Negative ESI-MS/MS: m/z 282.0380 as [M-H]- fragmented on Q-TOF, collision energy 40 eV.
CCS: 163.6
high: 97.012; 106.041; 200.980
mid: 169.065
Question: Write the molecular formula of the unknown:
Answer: C11H13N3O2S2
Question: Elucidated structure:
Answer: c1(C)cc(C)nc(NS(=O)(=O)c2ccc(C)s2)n1
